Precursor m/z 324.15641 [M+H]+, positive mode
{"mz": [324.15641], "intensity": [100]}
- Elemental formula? C16H17N7O
- Structural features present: amide, piperazine, imidazole, pyrimidine
- Proposed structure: Cc1cncnc1N1CCN(C(=O)c2ccc3nccn3n2)CC1
- Instrument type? Orbitrap ID-X
- Which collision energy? 20% (normalized)
